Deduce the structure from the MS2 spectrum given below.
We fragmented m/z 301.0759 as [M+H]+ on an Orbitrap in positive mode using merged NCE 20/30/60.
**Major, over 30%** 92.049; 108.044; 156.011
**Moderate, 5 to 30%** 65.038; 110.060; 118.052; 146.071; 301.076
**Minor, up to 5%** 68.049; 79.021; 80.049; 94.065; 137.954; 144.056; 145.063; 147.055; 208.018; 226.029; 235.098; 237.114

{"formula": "C14H12N4O2S", "groups": "aniline nitrogen, sulfonamide, benzene ring", "smiles": "Nc1ccc(S(=O)(=O)Nc2cnc3ccccc3n2)cc1", "name": "sulfaquinoxaline"}
